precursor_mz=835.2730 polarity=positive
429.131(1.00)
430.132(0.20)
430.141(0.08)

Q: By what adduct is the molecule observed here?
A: [2M+Na]+
Q: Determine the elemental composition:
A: C20H18F4N4O
Q: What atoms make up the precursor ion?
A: C40H36F8N8NaO2+
Q: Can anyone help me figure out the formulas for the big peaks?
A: 429.131 C20H18F4N4NaO+
Q: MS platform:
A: Bruker timsTOF Pro 2
Q: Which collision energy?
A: 40 eV
